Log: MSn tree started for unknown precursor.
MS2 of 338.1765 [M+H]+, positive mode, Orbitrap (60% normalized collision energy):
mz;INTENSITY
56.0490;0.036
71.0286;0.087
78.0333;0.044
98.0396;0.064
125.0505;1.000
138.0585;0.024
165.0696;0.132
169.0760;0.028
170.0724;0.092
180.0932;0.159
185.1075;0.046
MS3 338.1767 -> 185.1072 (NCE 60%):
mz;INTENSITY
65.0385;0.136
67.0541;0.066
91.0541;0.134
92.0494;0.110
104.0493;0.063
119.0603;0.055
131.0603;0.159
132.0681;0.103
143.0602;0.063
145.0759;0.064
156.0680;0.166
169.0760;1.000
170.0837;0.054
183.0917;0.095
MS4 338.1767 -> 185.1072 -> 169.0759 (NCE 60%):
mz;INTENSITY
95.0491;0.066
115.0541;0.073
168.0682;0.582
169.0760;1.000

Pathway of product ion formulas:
C19H21FN5+ -(C7H8FN3)-> C12H13N2+ -(CH4)-> C11H9N2+
{"formula": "C19H20FN5", "smiles": "CCc1ncnc(N2CC(n3c(C4CC4)nc4ccccc43)C2)c1F"}
